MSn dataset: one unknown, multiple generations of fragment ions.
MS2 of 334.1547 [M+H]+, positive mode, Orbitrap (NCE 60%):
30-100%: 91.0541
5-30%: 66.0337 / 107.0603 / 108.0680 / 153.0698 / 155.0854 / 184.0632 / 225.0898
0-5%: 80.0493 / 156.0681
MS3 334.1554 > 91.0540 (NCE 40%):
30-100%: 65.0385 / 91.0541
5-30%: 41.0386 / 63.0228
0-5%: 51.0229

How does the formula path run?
C20H20N3O2+ -(C13H13N3O2)-> C7H7+
{"formula": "C20H19N3O2", "smiles": "Cc1ncnc(C(=O)Nc2ccc(OCc3ccccc3)cc2)c1C"}
